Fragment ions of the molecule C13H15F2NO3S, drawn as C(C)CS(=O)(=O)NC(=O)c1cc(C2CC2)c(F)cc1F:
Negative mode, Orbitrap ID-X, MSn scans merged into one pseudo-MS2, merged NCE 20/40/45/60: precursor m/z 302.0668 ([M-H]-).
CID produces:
- 302.0667 | 100;
- 176.0514 | 4;
- 153.0515 | 11;
- 151.0563 | 47;
- 133.0456 | 37;
- 124.0331 | 4;
- 113.0397 | 3;
- 73.0083 | 2;
- 41.9980 | 19
